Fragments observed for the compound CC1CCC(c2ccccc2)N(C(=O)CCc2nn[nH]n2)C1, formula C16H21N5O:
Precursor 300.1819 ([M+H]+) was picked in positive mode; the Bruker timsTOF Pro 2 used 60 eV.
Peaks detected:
91.0546	100
105.0698	7
108.0332	5
115.0544	51
117.0702	59
129.0694	7
135.0430	6
